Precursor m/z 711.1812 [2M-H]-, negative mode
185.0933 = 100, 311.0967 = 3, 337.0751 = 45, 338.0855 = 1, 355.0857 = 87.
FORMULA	C16H18ClFN2O4
FRAGMENTS	185.0933 C8H13N2O3-
SMILES	CNC(=O)C1CCC(C(=O)O)N(C(=O)Cc2ccc(Cl)c(F)c2)C1
NAME	(2S,5S)-1-[2-(4-chloro-3-fluorophenyl)acetyl]-5-(methylcarbamoyl)piperidine-2-carboxylic acid
INSTRUMENT	Bruker timsTOF Pro 2
COLLISION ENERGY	40 eV
CCS	259.1
